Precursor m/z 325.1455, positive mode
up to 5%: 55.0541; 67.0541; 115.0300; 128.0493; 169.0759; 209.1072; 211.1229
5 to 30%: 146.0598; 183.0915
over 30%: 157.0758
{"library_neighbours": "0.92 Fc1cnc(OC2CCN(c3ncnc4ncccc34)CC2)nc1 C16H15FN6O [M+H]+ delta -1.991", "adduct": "[M+H]+", "formula": "C18H17FN4O", "groups": "benzene ring, pyridine, piperidine, pyrimidine, aryl fluoride", "smiles": "Fc1cnc(OC2CCN(c3ccc4ccccc4n3)CC2)nc1", "instrument": "Orbitrap ID-X", "collision_energy": "NCE 60"}
